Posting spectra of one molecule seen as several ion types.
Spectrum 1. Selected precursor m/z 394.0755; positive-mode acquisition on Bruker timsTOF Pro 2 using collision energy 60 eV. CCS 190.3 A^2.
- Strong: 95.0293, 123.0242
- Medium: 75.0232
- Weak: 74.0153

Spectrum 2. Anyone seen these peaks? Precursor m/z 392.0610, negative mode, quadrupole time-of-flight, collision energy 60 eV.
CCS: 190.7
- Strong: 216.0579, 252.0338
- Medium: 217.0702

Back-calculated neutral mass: 393.0682 from 394.0755 as [M+H]+; 393.0683 from 392.0610 as [M-H]-.
formula	C21H13ClFN3O2
fragments	from the [M+H]+ precursor, 123.0242 C7H4FO+; 95.0293 C6H4F+; 75.0232 C6H3+
smiles	Clc1ccc(NC(=O)c2ccccc2F)c(-c2nc3ccccc3nc2O)c1
